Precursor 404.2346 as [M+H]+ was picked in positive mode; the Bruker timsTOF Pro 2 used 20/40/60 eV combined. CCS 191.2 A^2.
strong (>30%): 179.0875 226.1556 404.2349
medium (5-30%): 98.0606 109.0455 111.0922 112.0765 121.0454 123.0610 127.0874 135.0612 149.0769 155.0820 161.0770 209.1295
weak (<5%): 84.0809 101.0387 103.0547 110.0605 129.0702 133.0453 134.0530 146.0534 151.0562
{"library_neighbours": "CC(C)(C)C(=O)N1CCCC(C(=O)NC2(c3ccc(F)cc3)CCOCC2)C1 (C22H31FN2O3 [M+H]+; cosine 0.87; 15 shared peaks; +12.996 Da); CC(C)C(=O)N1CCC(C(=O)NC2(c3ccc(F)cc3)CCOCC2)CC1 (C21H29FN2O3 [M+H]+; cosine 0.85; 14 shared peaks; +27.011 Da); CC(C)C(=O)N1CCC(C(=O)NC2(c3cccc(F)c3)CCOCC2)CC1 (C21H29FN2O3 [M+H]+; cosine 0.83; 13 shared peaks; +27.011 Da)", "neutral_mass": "403.2271", "formula": "C22H30FN3O3", "fragments": "179.0875 C11H12FO+; 155.0820 C7H11N2O2+; 149.0769 C10H10F+; 135.0612 C9H8F+; 121.0454 C8H6F+; 112.0765 C6H10NO+; 109.0455 C7H6F+; 98.0606 C5H8NO+", "smiles": "O=C(NC1(c2ccc(F)cc2)CCOCC1)C1CCN(C(=O)N2CCCC2)CC1"}
